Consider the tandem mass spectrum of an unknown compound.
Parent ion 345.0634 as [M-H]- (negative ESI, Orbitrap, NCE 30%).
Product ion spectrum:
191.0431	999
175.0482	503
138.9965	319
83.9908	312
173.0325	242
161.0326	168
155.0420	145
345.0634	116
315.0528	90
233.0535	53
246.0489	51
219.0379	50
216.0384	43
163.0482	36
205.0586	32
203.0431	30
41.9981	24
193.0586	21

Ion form [M-H]-; neutral M computed as 345.0634 + 1.0073 = 346.0707.
Accurate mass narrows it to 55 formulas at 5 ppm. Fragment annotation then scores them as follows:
C12H15ClF4N2O3 -0.2 ppm, 100%
C13H13F3N4O2S -1.3 ppm, 100%
C10H11F5N4O4 +1.8 ppm, 100%
The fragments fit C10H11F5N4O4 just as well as C13H13F3N4O2S, but the true formula is C13H13F3N4O2S (-1.3 ppm, RDBE 8).
Top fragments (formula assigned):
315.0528 C12H10F3N4OS-, loss of formaldehyde (CH2O)
175.0482 C7H6F3N2-, loss of C6H6N2O2S
173.0325 C7H4F3N2-, loss of C6H8N2O2S
161.0326 C6H4F3N2-, loss of C7H8N2O2S
155.0420 C7H5F2N2-, loss of C6H7FN2O2S
138.9965 C5H3N2OS-, loss of C8H9F3N2O
83.9908 C3H2NS-, loss of C10H10F3N3O2
The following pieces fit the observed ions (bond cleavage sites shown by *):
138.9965 *C(=O)NCc1nccs1
83.9908 *c1nccs1
Correct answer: O=C(Cn1nc(C(F)(F)F)c2c1CCOC2)NCc1nccs1 with formula C13H13F3N4O2S
